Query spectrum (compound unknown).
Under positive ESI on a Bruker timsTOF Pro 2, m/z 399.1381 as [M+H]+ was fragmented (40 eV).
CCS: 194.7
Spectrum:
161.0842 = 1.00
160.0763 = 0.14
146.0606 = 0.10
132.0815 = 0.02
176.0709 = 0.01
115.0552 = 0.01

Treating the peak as [M+H]+ leaves a neutral of 399.1381 - 1.0073 = 398.1308 Da.
Elemental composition C21H22N2O4S (+2.0 ppm, RDBE 12), picked from 163 formulas within 10 ppm.
Key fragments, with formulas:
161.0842 C10H11NO+, loss of C11H12NO3S
160.0763 C10H10NO+, loss of C11H13NO3S
146.0606 C9H8NO+, loss of C12H15NO3S
Which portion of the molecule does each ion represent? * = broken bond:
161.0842 *Nc1ccc2oc(C)c(C)c2c1
160.0763 *Nc1ccc2oc(C)c(C)c2c1
Taken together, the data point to CC(=O)N1CCCc2ccc(S(=O)(=O)Nc3ccc4oc(C)c(C)c4c3)cc21 (C21H22N2O4S).
